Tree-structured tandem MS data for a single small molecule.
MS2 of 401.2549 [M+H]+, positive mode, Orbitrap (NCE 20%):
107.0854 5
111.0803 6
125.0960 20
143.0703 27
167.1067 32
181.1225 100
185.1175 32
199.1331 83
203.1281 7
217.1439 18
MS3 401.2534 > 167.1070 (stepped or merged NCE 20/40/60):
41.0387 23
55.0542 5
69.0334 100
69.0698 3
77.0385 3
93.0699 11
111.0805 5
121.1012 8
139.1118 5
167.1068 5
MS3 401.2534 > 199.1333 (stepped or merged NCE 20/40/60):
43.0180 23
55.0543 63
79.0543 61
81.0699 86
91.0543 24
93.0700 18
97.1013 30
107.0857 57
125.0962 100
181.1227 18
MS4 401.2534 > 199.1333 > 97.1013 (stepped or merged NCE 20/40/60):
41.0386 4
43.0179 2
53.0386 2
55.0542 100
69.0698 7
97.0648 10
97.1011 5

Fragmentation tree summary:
C21H37O7+ -(C11H22O5)-> C10H15O2+
C21H37O7+ -(C10H18O4)-> C11H19O3+ -(C4H6O3)-> C7H13+
{"formula": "C21H36O7", "class": "Carboxylic acids and derivatives / Dicarboxylic acids and derivatives", "np_class": "Polyketides > Polyethers > Macrotetrolides", "smiles": "CC(CC1CCC(C(C)C(=O)O)O1)OC(=O)C(C)C1CCC(CC(O)CC)O1", "name": "Bonactin"}
